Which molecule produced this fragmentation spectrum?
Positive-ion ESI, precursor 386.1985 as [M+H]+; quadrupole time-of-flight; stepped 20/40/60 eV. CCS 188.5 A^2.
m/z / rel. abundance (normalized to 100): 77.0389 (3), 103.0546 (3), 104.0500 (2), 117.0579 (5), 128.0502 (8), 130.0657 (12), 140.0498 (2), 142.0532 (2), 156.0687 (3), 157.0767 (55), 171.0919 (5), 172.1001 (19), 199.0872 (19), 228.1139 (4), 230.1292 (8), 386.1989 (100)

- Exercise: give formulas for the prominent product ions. 199.0872 C12H11N2O+, 172.1001 C11H12N2+, 157.0767 C10H9N2+
- What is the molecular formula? C23H23N5O
- DBE: 15
- What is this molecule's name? 4-(3,5-dimethyl-1H-pyrazol-1-yl)-N-methyl-N-[(1-phenyl-1H-pyrazol-4-yl)methyl]benzamide
- What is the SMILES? Cc1cc(C)n(-c2ccc(C(=O)N(C)Cc3cnn(-c4ccccc4)c3)cc2)n1
